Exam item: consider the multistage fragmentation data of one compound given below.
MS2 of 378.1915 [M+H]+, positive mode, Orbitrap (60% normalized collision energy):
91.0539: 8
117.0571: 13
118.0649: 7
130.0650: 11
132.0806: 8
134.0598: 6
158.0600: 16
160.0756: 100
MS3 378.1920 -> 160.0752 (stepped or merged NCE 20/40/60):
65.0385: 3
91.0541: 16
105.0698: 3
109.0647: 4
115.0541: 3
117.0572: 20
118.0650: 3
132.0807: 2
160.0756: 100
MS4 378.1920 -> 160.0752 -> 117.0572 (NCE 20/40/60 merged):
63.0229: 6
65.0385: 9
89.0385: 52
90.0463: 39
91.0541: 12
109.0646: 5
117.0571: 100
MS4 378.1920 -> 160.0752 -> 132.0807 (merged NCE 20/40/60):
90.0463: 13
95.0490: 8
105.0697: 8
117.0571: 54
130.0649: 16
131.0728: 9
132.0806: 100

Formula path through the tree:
C21H24N5O2+ -(C11H14N4O)-> C10H10NO+ -(C2H3O)-> C8H7N+
C21H24N5O2+ -(C11H14N4O)-> C10H10NO+ -(CO)-> C9H10N+
Formula: C21H23N5O2
Smiles: C1CN(C(=O)c2cn(-c3ccc(C)cc3)nn2)CCN1c1cccc(OC)c1
